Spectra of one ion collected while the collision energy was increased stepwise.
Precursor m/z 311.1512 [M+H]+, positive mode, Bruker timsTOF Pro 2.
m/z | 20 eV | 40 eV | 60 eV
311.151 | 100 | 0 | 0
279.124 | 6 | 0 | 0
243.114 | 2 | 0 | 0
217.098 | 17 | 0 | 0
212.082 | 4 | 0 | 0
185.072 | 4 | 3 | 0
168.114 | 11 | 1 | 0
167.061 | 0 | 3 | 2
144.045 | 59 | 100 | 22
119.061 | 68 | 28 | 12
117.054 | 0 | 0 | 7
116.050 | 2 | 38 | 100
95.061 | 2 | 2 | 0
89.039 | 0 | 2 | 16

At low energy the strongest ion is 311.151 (C17H19N4O2+), but at high energy 116.050 (C8H6N+) outgrows it.
Q: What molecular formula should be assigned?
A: C17H18N4O2
Q: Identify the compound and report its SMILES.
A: O=C(c1cccc2cc[nH]c12)N1CC(OC)CC1c1ncc[nH]1
